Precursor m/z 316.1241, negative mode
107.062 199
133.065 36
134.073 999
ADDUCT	[M-H]-
CANDIDATE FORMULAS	C15H19N5OS (+1.1 ppm), C20H16FN3 (-4.6 ppm), C12H25F2NO2S2 (+6.0 ppm), C8H24N5O4PS (+8.6 ppm); 40 CHNOPSFCl formulas within 10 ppm
FORMULA	C15H19N5OS
GROUPS	urea; thiazole; pyrimidine
NAME	1-(2-cyclopropylpyrimidin-5-yl)-3-[2-(5-methyl-1,3-thiazol-2-yl)propyl]urea
SMILES	Cc1cnc(C(C)CNC(=O)Nc2cnc(C3CC3)nc2)s1
INSTRUMENT	Bruker timsTOF Pro 2
COLLISION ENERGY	stepped 20/40/60 eV
CCS	185.6
